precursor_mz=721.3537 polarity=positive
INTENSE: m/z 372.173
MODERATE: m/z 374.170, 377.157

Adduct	[2M+Na]+
Neutral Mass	349.1824
Formula	C18H27N3O2S
Rdbe	7
Instrument	Bruker timsTOF Pro 2
Collision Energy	20/40/60 eV combined
Ccs	265.4
